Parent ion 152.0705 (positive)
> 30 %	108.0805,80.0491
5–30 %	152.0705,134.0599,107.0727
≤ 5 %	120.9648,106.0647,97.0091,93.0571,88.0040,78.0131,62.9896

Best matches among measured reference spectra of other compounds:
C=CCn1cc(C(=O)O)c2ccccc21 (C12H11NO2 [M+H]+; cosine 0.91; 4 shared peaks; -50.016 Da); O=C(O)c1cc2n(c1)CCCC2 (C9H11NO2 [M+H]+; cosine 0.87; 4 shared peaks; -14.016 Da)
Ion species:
[M+H]+
Formula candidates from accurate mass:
C8H9NO2 (-0.7 ppm), C3H10ClN5 (+5.0 ppm)
Identify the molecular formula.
C8H9NO2
Parent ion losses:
H2O (water) to 134.0599; CO2 (carbon dioxide) to 108.0805
Inferred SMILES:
O=C(O)c1cc2n(c1)CCC2
Instrument:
Orbitrap ID-X
Which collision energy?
NCE 30
